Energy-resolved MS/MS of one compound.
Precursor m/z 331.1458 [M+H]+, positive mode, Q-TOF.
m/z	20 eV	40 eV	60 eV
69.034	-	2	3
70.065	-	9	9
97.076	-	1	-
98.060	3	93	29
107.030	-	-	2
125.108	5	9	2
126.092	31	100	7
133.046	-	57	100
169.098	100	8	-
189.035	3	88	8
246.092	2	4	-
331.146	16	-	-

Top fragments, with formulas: 189.035 C11H6FO2+; 133.046 C9H6F+; 126.092 C7H12NO+; 98.060 C5H8NO+. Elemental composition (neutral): C18H19FN2O3. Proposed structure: c1cc(C(=O)NCCCN2CCCC2=O)oc1-c1ccc(F)cc1.
